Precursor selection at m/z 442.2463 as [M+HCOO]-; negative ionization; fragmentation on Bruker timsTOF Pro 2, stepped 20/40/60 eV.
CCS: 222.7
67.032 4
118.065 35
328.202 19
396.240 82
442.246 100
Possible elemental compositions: C14H33ClFN9O (+0.1 ppm), C22H31N5O2 (+0.8 ppm), C17H34F3N5S (-1.5 ppm), C16H37Cl2N7 (-1.6 ppm), C19H35N5O2S (-7.7 ppm); 35 CHNOPSFCl formulas within 10 ppm. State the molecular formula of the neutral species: C22H31N5O2. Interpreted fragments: 396.240 C22H30N5O2-; 328.202 C19H26N3O2-; 118.065 C8H8N-. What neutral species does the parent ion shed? CH2O2 (formic acid from the adduct) to 396.240. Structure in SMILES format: O=C(NCc1ccc(Cn2cccn2)cc1)NC1CCN(CC2CCOC2)CC1.
